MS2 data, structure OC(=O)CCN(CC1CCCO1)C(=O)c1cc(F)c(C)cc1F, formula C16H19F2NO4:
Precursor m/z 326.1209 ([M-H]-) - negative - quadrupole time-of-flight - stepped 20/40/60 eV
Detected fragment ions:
m/z        intensity
---------------------
107.0287   95
127.0363   100
254.0997   78
326.1237   17
Ion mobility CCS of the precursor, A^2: 185.8
